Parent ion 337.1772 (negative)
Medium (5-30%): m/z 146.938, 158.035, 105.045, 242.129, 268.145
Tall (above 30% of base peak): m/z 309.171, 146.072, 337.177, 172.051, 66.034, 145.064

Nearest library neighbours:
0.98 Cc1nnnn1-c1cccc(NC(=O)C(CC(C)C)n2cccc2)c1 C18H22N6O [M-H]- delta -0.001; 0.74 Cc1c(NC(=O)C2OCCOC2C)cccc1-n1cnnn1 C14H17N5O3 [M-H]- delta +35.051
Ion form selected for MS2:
[M-H]-
Empirical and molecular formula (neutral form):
C18H22N6O
Fragment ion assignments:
172.051 C9H6N3O-, 146.072 C8H8N3-, 145.064 C8H7N3-, 105.045 C6H5N2-, 66.034 C4H4N-
Structure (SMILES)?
O(CC1CCCN(Cc2nnc3n2CCC3)C1)c1cc(C#N)ccn1
Instrument:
Orbitrap ID-X
CE:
30% (normalized)
